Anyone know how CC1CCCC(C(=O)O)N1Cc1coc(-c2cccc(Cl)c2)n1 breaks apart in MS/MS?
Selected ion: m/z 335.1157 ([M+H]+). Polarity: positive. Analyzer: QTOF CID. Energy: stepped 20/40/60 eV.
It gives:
101.039:118
102.047:206
129.052:21
137.016:999
164.027:253 (C9H7ClN+)
192.022:551 (C10H7ClNO+)
289.111:191 (C16H18ClN2O+)
335.116:418 (C17H20ClN2O3+)
